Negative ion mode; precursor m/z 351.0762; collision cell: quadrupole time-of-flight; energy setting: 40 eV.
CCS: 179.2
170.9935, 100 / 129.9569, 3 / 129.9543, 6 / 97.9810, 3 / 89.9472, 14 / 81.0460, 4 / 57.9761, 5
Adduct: [M-H]-
Formula: C15H17FN4OS2
Name: N-[(4-fluorophenyl)methyl]-N-methyl-2-({5-[(prop-2-en-1-yl)amino]-1,3,4-thiadiazol-2-yl}sulfanyl)acetamide
Smiles: C=CCNc1nnc(SCC(=O)N(C)Cc2ccc(F)cc2)s1
